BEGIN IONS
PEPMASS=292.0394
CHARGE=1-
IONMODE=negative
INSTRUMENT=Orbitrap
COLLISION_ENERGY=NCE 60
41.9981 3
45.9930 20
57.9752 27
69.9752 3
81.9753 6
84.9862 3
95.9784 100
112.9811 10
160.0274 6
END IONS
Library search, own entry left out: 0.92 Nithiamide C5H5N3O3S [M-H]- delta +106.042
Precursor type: [M-H]-
What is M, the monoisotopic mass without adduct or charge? 293.0470
Determine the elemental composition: C12H11N3O4S
Diagnostic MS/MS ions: 41.9981 = cyanate
Proposed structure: c1(OCC)ccc(C(=O)Nc2ncc([N+](=O)[O-])s2)cc1
